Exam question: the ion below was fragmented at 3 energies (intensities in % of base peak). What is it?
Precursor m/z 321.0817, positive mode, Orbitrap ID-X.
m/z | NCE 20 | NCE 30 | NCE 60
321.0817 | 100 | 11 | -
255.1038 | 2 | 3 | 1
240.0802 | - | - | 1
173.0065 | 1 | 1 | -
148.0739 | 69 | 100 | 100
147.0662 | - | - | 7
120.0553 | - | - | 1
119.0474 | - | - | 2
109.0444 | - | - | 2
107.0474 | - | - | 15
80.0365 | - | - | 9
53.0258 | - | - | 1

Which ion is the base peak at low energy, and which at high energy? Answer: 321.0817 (C14H14FN4O2S+) and 148.0739 (C7H8N4+), respectively.
- Adduct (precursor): [M+H]+
- Fragment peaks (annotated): 148.0739 C7H8N4+
- Best-fit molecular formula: C14H13FN4O2S
- Deduced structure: Cc1nc2c(NS(=O)(=O)c3ccc(F)c(C)c3)cccn2n1
- Which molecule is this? 4-FLUORO-3-METHYL-N-{2-METHYL-[1,2,4]TRIAZOLO[1,5-A]PYRIDIN-8-YL}BENZENE-1-SULFONAMIDE
